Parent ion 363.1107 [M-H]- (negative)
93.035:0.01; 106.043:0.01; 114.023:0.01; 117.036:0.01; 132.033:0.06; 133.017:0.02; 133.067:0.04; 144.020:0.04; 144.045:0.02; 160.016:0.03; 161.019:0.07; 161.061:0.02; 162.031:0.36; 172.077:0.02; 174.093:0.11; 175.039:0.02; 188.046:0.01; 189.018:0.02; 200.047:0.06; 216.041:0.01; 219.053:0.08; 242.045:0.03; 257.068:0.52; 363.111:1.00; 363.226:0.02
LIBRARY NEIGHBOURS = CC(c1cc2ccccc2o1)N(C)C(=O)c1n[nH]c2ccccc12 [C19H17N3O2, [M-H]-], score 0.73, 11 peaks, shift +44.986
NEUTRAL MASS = 364.1172
CANDIDATE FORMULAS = C19H16N4O4 (+2.3 ppm), C11H21ClN8O2S (-4.7 ppm), C12H27ClFN2O3PS (+7.5 ppm); 111 CHNOPSFCl formulas within 10 ppm
FORMULA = C19H16N4O4
FRAGMENTS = 219.053 C9H7N4O3-; 174.093 C11H12NO-; 162.031 C7H4N3O2-
SMILES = [nH]1nc(C(=O)N(C)C(C)c2cc3ccccc3o2)c2cc([N+](=O)[O-])ccc12
INSTRUMENT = Bruker timsTOF Pro 2
COLLISION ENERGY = 20/40/60 eV combined
CCS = 192.1
